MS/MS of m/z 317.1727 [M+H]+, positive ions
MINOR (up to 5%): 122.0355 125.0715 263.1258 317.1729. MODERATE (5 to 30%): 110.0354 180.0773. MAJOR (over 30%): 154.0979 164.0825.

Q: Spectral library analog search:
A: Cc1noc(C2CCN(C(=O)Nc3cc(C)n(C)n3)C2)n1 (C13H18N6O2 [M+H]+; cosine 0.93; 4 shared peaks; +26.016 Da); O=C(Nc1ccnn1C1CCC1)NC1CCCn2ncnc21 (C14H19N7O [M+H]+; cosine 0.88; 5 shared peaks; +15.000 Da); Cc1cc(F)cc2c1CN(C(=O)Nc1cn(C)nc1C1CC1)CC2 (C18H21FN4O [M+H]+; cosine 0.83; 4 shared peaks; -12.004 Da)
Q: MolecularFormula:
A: C15H20N6O2
Q: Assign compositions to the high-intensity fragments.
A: 263.1258 C11H15N6O2+, 180.0773 C8H10N3O2+, 164.0825 C8H10N3O+, 154.0979 C7H12N3O+, 110.0354 C4H4N3O+
Q: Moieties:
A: urea; pyrrolidine; pyrazole
Q: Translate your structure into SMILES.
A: Cc1noc(C2CCN(C(=O)Nc3ccnn3C3CCC3)C2)n1
Q: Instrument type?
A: Bruker timsTOF Pro 2
Q: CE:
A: 20 eV
Q: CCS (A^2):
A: 176.5
